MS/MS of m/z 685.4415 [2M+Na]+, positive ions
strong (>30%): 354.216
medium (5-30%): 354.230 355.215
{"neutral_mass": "331.2260", "formula": "C19H29N3O2", "instrument": "Bruker timsTOF Pro 2", "collision_energy": "20 eV", "ccs": "267.1"}
